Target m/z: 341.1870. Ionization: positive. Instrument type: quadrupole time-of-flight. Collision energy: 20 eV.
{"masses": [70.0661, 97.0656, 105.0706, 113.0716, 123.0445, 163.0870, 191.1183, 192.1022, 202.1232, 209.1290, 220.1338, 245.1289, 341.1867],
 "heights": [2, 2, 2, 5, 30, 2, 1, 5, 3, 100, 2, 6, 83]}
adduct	[M+H]+
neutral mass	340.1787
formula	C20H24N2O3
fragments	245.1289 C14H17N2O2+, 209.1290 C11H17N2O2+, 123.0445 C7H7O2+
diagnostic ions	70.0661 = pyrrolinium (proline/pyrrolidine immonium)
smiles	Cc1cc(C)c(C(=O)NC2CCN(C(=O)CCc3ccccc3)C2)o1
